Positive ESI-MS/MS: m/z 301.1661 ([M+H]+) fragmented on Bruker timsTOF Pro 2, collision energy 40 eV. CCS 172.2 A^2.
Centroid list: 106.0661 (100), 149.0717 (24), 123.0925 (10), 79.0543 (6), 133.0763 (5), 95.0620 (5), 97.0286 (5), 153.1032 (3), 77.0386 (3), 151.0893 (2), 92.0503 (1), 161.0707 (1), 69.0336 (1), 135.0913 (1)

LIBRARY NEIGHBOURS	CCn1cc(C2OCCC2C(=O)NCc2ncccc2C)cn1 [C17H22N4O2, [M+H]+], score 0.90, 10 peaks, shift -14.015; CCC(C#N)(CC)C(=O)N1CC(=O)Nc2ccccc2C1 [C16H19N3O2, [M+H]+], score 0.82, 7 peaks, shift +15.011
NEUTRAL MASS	300.1586
FORMULA	C16H20N4O2
SMILES	Cc1cccnc1CNC(=O)C1CCOC1c1cnn(C)c1
